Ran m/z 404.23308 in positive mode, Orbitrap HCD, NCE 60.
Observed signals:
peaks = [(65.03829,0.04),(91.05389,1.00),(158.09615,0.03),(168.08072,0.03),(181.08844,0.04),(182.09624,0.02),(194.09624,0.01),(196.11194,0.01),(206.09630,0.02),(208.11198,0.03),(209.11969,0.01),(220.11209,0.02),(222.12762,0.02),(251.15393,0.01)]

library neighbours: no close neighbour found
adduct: [M+H]+
formula: C25H29N3O2
fragments: 181.08844 C13H11N+, 168.08072 C12H10N+, 91.05389 C7H7+, 65.03829 C5H5+
groups: tertiary amine, carbamate, benzene ring, indole, piperidine
smiles: CN1CC(CNC(=O)OCc2ccccc2)CC2c3cccc4c3c(cn4C)CC21
name: metergoline
